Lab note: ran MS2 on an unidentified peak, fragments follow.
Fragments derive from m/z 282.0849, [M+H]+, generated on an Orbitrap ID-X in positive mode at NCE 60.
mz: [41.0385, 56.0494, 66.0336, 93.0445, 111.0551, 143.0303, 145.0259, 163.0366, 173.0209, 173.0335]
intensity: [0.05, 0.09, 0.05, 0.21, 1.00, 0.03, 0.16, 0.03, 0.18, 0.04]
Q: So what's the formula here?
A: C13H10F3N3O
Q: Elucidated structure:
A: Nc1ccc(NC(=O)c2ccc(C(F)(F)F)cc2)nc1
Q: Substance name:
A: TFAP
